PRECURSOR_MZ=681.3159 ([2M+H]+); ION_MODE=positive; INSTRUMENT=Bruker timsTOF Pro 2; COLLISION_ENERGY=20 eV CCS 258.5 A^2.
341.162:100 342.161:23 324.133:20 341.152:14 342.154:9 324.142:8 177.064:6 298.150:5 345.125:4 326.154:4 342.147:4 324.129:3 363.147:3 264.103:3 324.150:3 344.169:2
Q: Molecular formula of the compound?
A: C18H20N4O3
Q: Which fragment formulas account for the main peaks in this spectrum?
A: 341.162 C18H21N4O3+; 324.133 C18H18N3O3+
Q: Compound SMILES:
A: NC(=O)NC(CC(=O)NC(C(N)=O)c1ccccc1)c1ccccc1
Q: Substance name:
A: N-[carbamoyl(phenyl)methyl]-3-(carbamoylamino)-3-phenylpropanamide
